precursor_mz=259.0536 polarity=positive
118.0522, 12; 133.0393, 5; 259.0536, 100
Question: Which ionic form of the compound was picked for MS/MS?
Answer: [M+H]+
Question: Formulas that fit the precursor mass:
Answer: C13H10N2O2S (+0.1 ppm), C12H12ClFO3 (+1.6 ppm), C8H13F2O5P (-2.1 ppm), C10H8F2N2O4 (+4.3 ppm); 16 CHNOPSFCl formulas within 5 ppm
Question: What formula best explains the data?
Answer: C13H10N2O2S
Question: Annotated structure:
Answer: O=S(=O)(c1ccccc1)n1ccc2ncccc21
Question: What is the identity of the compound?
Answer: 1-(Phenylsulfonyl)-4-azaindole
Question: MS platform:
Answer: Orbitrap ID-X
Question: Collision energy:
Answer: NCE 20
